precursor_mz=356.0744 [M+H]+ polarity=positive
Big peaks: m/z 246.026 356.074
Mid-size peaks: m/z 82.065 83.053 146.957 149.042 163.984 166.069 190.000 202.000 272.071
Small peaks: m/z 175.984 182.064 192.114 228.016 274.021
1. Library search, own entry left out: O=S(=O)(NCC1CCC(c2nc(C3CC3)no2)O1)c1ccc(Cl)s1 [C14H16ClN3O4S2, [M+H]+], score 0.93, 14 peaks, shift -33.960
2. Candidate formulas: C9H12F3N7O3S (-0.9 ppm), C9H18ClF3N3O4P (-1.2 ppm), C14H17N3O4S2 (+3.0 ppm); 117 CHNOPSFCl formulas within 10 ppm
3. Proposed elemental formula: C14H17N3O4S2
4. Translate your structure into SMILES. O=S(=O)(NCC1CCC(c2nc(C3CC3)no2)O1)c1cccs1
5. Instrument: Bruker timsTOF Pro 2
6. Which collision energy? 20 eV
